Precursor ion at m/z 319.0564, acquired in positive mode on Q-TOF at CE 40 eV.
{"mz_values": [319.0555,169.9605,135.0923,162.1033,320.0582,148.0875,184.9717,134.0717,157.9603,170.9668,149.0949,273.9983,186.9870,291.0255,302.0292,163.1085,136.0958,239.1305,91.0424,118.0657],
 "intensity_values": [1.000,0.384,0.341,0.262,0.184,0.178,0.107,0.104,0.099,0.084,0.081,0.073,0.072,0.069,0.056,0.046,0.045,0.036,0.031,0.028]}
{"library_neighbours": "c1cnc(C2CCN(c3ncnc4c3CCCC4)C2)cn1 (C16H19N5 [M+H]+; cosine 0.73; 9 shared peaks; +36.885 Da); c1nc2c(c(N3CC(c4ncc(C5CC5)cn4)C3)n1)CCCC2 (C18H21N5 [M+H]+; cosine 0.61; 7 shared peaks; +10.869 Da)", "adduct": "[M+H]+", "formula": "C14H15BrN4", "smiles": "Brc1ccnc(CNc2ncnc3c2CCCC3)c1"}
